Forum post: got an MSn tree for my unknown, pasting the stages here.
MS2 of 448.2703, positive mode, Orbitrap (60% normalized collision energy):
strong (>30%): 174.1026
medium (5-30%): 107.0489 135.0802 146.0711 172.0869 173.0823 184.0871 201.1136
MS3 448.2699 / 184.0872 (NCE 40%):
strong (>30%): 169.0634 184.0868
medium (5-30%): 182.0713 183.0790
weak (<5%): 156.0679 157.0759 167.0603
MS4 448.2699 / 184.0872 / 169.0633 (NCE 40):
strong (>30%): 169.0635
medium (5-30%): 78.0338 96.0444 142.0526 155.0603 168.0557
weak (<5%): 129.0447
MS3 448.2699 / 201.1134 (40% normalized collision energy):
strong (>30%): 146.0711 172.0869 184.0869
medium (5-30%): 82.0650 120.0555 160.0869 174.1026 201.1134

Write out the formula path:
C26H34N5O2+, minus C15H24N2O2 gives C11H10N3+, minus CH3 gives C10H7N3+
C26H34N5O2+, minus C15H21NO2 gives C11H13N4+
adduct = [M+H]+
formula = C26H33N5O2
smiles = CCOc1ccc(CC(=O)N2CCC3(CC2)Nc2cccnc2N=C3NC2CCCC2)cc1
name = 1-[3'-(CYCLOPENTYLAMINO)-1'H-SPIRO[PIPERIDINE-4,2'-PYRIDO[2,3-B]PYRAZIN]-1-YL]-2-(4-ETHOXYPHENYL)ETHAN-1-ONE
